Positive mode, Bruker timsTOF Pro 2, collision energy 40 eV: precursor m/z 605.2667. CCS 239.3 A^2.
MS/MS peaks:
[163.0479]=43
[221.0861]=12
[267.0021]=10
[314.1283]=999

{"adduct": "[2M+Na]+", "neutral_mass": "291.1383", "formula": "C15H18FN3O2", "fragments": "163.0479 C6H8N2NaO2+", "groups": "lactam; urea; benzene ring; aryl fluoride", "smiles": "CN1CCC(NC(=O)NC2CC2c2cccc(F)c2)C1=O"}
